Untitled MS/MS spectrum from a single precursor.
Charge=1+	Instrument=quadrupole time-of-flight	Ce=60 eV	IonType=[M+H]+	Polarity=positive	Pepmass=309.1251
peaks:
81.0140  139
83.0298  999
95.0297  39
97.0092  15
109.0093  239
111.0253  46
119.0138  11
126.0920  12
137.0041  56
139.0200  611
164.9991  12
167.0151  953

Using [M+H]+, the arithmetic 309.1251 - 1.0073 gives 308.1178 Da for M.
44 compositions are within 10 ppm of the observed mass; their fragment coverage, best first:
C8H17FN8O2S -0.3 ppm, 100%
C12H18F2N2O5 -1.8 ppm, 100%
C15H17FN2O4 +1.9 ppm, 100%
Both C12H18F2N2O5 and C15H17FN2O4 rationalize the MS/MS pattern to the same extent, and the correct formula is C15H17FN2O4 (+1.9 ppm, RDBE 8).
How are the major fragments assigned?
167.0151 C8H4FO3+, loss of C7H14N2O
139.0200 C7H4FO2+, loss of C8H14N2O2
109.0093 C6H2FO+, loss of C9H16N2O3
83.0298 C5H4F+, loss of C10H14N2O4
81.0140 C5H2F+, loss of C10H16N2O4
Candidate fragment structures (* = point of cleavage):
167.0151 *C(=O)c1c(F)ccc2c1OCO2
139.0200 *c1c(F)ccc2c1OCO2
The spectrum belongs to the C15H17FN2O4 compound CN1CCOC2CN(C(=O)c3c(F)ccc4c3OCO4)CC21.
